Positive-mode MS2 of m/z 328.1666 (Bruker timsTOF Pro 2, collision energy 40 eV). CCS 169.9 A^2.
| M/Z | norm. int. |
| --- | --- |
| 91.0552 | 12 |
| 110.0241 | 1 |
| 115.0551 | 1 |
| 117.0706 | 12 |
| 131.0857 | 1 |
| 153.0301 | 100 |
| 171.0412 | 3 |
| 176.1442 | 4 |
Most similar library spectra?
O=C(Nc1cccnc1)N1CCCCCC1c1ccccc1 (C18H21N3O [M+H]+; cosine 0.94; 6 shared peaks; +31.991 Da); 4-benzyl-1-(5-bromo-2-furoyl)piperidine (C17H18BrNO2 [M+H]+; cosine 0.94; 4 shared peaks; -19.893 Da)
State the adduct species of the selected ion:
[M+H]+
Possible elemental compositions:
C12H27Cl2N5O (+0.2 ppm), C9H23FN7O3P (+2.8 ppm), C18H21N3O3 (+3.2 ppm), C12H22N7O2P (+6.3 ppm), C13H30ClN3S2 (+7.2 ppm); 35 CHNOPSFCl formulas within 10 ppm
Empirical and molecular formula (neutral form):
C18H21N3O3
Identify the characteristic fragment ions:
91.0552 = benzyl/tropylium
What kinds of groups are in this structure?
amide, benzene ring, pyrrolidine, pyrimidine
Any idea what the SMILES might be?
Cn1cc(C(=O)N2CCCC2CCc2ccccc2)c(=O)[nH]c1=O
Name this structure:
1-methyl-5-[2-(2-phenylethyl)pyrrolidine-1-carbonyl]-1,2,3,4-tetrahydropyrimidine-2,4-dione
